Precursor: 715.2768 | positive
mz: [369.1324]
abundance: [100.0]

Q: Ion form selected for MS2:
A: [2M+Na]+
Q: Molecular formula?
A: C20H18N4O2
Q: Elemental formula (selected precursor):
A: C40H36N8NaO4+
Q: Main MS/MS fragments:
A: 369.1324 C20H18N4NaO2+
Q: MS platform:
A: Bruker timsTOF Pro 2
Q: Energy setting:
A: 40 eV
Q: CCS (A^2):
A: 275.8
